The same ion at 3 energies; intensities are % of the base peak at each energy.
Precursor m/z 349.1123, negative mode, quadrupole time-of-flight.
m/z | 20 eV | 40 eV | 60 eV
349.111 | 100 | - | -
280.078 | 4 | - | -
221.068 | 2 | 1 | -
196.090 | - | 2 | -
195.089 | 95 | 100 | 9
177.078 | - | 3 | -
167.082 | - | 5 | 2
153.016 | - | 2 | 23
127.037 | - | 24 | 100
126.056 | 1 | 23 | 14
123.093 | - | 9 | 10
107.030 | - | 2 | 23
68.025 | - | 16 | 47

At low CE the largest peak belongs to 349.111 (C16H15F2N4O3-); by high CE, 127.037 (C7H5F2-) is largest.
{"adduct": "[M-H]-", "fragments": "195.089 C8H11N4O2-, 153.016 C8H3F2O-, 127.037 C7H5F2-, 126.056 C6H8NO2-, 107.030 C7H4F-, 68.025 C2H2N3-", "formula": "C16H16F2N4O3", "smiles": "O=C(Cc1cccc(F)c1F)NC1CC(C(=O)O)CC1n1ccnn1"}
